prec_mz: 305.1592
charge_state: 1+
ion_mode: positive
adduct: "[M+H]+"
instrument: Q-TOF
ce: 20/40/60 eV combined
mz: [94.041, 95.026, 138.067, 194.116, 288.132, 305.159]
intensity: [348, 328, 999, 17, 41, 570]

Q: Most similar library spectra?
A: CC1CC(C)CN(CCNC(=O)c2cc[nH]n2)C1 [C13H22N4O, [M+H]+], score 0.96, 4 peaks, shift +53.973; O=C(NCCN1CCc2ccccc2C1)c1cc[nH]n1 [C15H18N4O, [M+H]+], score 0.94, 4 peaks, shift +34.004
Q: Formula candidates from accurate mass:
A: C13H19F3N4O (+2.7 ppm), C15H28O2S2 (-3.8 ppm), C12H23F3O5 (+7.1 ppm); 22 CHNOPSFCl formulas within 10 ppm
Q: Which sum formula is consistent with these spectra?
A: C13H19F3N4O
Q: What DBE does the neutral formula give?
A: 5
Q: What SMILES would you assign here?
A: O=C(NCCNC1CCCC(C(F)(F)F)C1)c1ccn[nH]1
Q: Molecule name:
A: N-(2-{[3-(trifluoromethyl)cyclohexyl]amino}ethyl)-1H-pyrazole-5-carboxamide
